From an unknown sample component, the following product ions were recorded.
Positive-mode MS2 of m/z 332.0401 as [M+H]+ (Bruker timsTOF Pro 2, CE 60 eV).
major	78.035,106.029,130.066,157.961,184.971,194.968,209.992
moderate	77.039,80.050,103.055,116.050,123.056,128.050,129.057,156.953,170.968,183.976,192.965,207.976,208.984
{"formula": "C15H14BrN3O", "smiles": "O=C(NC(c1cncc(Br)c1)C1CC1)c1ccncc1"}
